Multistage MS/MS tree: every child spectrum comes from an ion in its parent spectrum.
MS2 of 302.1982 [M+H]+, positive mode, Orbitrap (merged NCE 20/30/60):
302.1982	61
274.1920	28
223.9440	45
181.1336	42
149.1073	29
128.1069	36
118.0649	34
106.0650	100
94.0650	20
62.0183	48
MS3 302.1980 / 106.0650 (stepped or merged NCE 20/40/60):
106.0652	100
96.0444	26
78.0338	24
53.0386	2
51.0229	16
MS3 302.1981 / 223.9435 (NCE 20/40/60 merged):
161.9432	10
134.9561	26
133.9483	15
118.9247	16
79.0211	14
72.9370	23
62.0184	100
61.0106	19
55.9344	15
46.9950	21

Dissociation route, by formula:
C16H24N5O+, minus C9H16N4O gives C7H8N+
1. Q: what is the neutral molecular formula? C16H23N5O
2. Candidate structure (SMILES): COC1CCN(Cc2cn(CCc3ccccn3)nn2)CC1
